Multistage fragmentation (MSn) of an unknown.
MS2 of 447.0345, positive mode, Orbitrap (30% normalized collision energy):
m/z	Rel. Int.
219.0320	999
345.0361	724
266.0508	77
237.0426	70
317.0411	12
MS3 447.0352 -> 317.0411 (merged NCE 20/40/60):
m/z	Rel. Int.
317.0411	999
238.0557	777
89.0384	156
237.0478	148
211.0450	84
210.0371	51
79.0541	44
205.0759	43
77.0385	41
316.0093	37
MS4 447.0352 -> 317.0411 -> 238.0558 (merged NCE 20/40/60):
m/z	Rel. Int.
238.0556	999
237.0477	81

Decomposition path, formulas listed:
C19H16ClN4O3S2+ -(C4H3ClN2O)-> C15H13N2O2S2+ -(CH3O2S)-> C14H10N2S+
adduct	[M+H]+
formula	C19H15ClN4O3S2
smiles	CS(=O)(=O)c1ccc2nc(NC(=O)c3cccc(Cn4cc(Cl)cn4)c3)sc2c1
